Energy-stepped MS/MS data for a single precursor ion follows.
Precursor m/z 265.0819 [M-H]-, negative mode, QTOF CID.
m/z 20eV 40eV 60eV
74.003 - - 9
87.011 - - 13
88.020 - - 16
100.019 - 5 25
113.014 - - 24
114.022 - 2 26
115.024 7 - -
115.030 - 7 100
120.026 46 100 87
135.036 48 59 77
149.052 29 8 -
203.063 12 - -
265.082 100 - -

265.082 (C13H14FN2OS-) is most intense at low collision energy but is overtaken by 115.030 (C7H3N2-) at high collision energy.
Top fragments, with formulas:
203.063 C11H8FN2O-; 149.052 C8H6FN2-; 135.036 C7H4FN2-; 120.026 C7H3FN-; 115.030 C7H3N2-; 114.022 C7H2N2-; 113.014 C7HN2-; 100.019 C7H2N-
What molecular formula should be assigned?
C13H15FN2OS
Any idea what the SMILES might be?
S1CCC(O)(CNc2cccc(F)c2C#N)CC1
